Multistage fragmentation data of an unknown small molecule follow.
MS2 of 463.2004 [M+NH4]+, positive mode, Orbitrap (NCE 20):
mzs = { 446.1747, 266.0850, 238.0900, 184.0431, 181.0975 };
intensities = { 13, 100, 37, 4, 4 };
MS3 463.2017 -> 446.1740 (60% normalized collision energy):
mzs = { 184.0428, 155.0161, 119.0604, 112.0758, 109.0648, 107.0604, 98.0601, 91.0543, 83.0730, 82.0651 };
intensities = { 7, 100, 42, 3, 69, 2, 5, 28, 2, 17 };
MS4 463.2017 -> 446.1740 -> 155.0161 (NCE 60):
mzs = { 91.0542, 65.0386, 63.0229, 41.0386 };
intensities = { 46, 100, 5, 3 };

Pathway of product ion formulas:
C22H31N4O5S+ -(H3N)-> C22H28N3O5S+ -(C15H21N3O3)-> C7H7O2S+
Q: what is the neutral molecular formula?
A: C22H27N3O5S
Q: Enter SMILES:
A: CCOC(=O)Nc1ccc(NC(=O)C2CCN(S(=O)(=O)c3ccc(C)cc3)CC2)cc1
